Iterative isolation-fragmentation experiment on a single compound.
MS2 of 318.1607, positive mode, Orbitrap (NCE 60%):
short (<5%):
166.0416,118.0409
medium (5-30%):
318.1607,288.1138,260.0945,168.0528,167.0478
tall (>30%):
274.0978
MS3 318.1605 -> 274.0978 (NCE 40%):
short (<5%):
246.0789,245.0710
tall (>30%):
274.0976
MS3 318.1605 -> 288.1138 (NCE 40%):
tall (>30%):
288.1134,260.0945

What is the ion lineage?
C20H20N3O+ -(C3H8)-> C17H12N3O+
C20H20N3O+ -(C2H6)-> C18H14N3O+
1. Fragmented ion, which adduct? [M]+
2. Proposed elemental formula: C20H20N3O+
3. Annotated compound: nile blue(1+)
4. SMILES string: o1c2cc(=[N+](CC)CC)ccc-2nc2c1cc(N)c1ccccc12
